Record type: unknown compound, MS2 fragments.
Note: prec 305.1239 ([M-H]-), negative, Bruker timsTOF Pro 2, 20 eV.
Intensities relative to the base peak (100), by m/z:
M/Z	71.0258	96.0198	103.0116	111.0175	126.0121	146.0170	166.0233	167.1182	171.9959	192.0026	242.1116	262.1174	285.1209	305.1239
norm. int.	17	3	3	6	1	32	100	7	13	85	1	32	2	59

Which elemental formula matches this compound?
C12H17F3N4O2
What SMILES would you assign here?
CCCC1(CNC(=O)NCc2nc(C(F)(F)F)no2)CC1
What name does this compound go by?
3-[(1-propylcyclopropyl)methyl]-1-{[3-(trifluoromethyl)-1,2,4-oxadiazol-5-yl]methyl}urea
